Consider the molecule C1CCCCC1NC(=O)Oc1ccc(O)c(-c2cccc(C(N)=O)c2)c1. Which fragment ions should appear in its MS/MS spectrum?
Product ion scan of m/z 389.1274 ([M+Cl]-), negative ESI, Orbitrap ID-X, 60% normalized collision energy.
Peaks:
# strong [above 30% of base peak]
227.058
# medium [5-30%]
228.066 [C13H10NO3-], 200.071 [C12H10NO2-], 41.998 [CNO-]
